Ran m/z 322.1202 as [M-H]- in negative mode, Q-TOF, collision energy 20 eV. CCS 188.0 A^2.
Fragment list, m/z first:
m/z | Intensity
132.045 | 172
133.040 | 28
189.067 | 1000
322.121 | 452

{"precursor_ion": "C18H16N3O3-", "formula": "C18H17N3O3", "groups": "amide, benzene ring, pyridine, furan", "smiles": "CCC(=O)Nc1ccc(NC(=O)c2cc3nc(C)ccc3o2)cc1"}
